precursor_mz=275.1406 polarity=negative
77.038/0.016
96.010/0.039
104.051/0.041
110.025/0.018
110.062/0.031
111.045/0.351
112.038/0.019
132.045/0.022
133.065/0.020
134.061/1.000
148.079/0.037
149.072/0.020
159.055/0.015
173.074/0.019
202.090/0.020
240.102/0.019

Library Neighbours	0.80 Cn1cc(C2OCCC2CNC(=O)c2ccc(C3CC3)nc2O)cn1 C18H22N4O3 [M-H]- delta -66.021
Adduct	[M-H]-
Neutral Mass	276.1474
Formula	C15H20N2O3
Fragments	134.061 C8H8NO-, 111.045 C6H7O2-, 104.051 C7H6N-
Smiles	CNC(=O)c1ccc(CNC(=O)C2CC(C)(O)C2)cc1
Instrument	Bruker timsTOF Pro 2
Collision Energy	40 eV
Ccs	174.0
